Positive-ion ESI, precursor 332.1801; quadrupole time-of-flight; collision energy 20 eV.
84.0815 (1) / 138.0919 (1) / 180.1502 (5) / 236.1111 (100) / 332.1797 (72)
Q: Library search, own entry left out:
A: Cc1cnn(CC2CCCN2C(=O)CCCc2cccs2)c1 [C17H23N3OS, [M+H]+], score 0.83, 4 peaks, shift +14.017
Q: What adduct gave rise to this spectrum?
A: [M+H]+
Q: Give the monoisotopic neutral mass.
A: 331.1718
Q: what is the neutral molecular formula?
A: C18H25N3OS
Q: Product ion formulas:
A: 236.1111 C13H18NOS+; 180.1502 C10H18N3+
Q: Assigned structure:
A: Cc1cc(C)n(CC2CCCN2C(=O)CCCc2cccs2)n1
